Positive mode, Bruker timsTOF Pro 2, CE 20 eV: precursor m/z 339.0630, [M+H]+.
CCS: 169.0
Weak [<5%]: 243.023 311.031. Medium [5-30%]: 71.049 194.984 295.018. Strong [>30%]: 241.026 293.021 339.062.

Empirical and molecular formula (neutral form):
C12H13F3N2O4S
Can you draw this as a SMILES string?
CCOC(=O)c1nc(NC(=O)C2CCCO2)sc1C(F)(F)F
